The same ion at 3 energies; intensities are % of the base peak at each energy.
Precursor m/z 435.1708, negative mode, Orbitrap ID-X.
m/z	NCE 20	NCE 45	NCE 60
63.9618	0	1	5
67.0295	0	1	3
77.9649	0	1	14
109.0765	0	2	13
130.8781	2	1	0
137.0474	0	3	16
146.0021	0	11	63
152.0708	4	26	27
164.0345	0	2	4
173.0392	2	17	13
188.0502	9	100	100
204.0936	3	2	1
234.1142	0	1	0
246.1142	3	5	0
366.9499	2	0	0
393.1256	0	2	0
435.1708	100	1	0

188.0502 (C6H10N3O2S-) becomes the base peak at high energy, while 435.1708 (C20H27N4O5S-) holds that role at low energy.
What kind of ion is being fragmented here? [M-H]-. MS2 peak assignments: 188.0502 C6H10N3O2S-; 173.0392 C6H9N2O2S-; 109.0765 C6H9N2-; 77.9649 NO2S-. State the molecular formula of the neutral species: C20H28N4O5S. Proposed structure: COc1cc(NC(=O)C2CCN(S(=O)(=O)c3cn(C(C)C)cn3)CC2)cc(OC)c1. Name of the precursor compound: N-(3,5-DIMETHOXYPHENYL)-1-{[1-(PROPAN-2-YL)-1H-IMIDAZOL-4-YL]SULFONYL}PIPERIDINE-4-CARBOXAMIDE.
